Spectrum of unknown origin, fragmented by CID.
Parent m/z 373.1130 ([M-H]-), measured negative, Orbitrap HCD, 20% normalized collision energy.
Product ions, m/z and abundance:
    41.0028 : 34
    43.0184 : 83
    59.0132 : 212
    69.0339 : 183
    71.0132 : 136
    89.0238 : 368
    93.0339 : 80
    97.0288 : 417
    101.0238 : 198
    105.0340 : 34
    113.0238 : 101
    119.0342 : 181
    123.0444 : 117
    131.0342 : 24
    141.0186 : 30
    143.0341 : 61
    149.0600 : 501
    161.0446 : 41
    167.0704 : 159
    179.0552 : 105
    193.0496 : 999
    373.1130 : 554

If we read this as [M-H]-, the neutral should be 373.1130 + 1.0073 = 374.1203 Da.
62 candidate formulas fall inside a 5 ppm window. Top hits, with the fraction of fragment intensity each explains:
C15H17F3N4O4 +0.2 ppm, 100%
C13H14N10O4 +0.9 ppm, 100%
C17H23FO6S +0.9 ppm, 100%
C16H22O10 -2.7 ppm, 100%
Fragment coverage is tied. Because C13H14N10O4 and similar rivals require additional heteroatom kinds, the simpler C16H22O10 is chosen (-2.7 ppm; RDBE 6).
Which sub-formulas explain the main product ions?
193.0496 C10H9O4-, loss of a hexose (C6H12O6)
149.0600 C9H9O2-, loss of C7H12O8
101.0238 C4H5O3-, loss of C12H16O7
97.0288 C5H5O2-, loss of C11H16O8
89.0238 C3H5O3-, loss of C13H16O7
69.0339 C4H5O-, loss of C12H16O9
59.0132 C2H3O2-, loss of C14H18O8; acetate or sugar cross-ring ion
What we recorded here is Secologanic acid, with formula C16H22O10 and SMILES C=CC1C(OC2OC(CO)C(O)C(O)C2O)OC=C2C(=O)OC(O)CC21.
Stereo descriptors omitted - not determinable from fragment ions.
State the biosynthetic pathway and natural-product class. Terpenoids > Monoterpenoids > Secoiridoid monoterpenoids
Family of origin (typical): Rubiaceae
